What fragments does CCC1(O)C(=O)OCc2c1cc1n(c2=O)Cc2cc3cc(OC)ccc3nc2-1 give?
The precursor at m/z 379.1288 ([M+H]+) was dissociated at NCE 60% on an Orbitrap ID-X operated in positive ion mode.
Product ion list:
57.0329 (24.5) [C3H5O+]
198.0778 (60.5)
235.0860 (30.5) [C15H11N2O+]
236.0943 (39.7) [C15H12N2O+]
249.1016 (64.8) [C16H13N2O+]
250.1093 (100.0)
251.1170 (46.2) [C16H15N2O+]
276.0888 (25.1)
278.1046 (54.1) [C17H14N2O2+]
279.1123 (90.1) [C17H15N2O2+]
292.1202 (44.0) [C18H16N2O2+]
335.1383 (62.3) [C20H19N2O3+]
